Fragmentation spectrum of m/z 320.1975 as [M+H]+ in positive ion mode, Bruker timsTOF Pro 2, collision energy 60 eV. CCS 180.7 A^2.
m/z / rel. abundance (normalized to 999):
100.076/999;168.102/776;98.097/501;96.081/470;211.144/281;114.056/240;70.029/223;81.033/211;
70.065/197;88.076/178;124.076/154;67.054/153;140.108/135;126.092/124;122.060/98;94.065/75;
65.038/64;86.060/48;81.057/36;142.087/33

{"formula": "C17H25N3O3", "groups": "amide, tertiary amine, piperidine, morpholine", "smiles": "O=C(C1CCCN(Cc2ncc(C3CC3)o2)C1)N1CCOCC1"}
